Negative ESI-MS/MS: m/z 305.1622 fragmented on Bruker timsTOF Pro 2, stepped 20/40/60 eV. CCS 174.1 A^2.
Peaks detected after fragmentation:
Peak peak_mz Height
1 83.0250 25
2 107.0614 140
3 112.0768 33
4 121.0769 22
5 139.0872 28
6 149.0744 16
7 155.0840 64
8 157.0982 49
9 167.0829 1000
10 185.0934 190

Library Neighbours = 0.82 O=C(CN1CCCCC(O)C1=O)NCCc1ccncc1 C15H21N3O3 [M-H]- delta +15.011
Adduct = [M-H]-
Formula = C15H22N4O3
Fragments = 185.0934 C8H13N2O3-, 167.0829 C8H11N2O2-, 107.0614 C6H7N2-
Smiles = C(C(=O)NCCc1nccnc1C)N1CCCCC(O)C1=O
